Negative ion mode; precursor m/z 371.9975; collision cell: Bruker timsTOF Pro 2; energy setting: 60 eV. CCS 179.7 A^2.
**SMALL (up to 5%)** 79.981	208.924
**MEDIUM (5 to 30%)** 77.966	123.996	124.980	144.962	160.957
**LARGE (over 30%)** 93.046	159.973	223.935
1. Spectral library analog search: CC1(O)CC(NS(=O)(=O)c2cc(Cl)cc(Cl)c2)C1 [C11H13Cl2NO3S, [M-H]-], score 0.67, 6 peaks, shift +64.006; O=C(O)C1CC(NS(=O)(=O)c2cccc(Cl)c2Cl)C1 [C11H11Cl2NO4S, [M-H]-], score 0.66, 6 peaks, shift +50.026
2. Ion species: [M-H]-
3. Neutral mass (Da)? 373.0055
4. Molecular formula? C14H13Cl2N3O3S
5. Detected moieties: amide, sulfonamide, benzene ring, pyridine, aryl chloride
6. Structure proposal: CC(NS(=O)(=O)c1ccc(Cl)c(Cl)c1)C(=O)Nc1cccnc1
7. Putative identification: 2-(3,4-dichlorobenzenesulfonamido)-N-(pyridin-3-yl)propanamide
